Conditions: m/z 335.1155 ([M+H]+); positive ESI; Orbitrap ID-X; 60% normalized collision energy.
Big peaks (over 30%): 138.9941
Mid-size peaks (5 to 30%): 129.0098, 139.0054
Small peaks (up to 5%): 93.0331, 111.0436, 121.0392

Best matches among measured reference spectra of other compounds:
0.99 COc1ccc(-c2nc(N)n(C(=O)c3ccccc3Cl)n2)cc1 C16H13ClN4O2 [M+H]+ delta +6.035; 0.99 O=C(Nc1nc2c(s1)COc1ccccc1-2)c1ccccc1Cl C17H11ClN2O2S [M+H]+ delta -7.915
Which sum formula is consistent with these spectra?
C17H19ClN2O3
What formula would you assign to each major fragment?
139.0054 C6H4ClN2+; 138.9941 C7H4ClO+
Substructures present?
amide, imide, benzene ring, aryl chloride
Which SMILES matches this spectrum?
C1CC2C(=O)N(NC(=O)c3ccccc3Cl)C(=O)C1(C)C2(C)C
Which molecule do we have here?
2-chloro-N-(1,8,8-trimethyl-2,4-dioxo-3-azabicyclo[3.2.1]oct-3-yl)benzamide
